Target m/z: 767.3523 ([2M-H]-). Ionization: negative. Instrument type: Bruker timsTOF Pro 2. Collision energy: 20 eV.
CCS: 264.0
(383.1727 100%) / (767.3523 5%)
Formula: C20H24N4O4
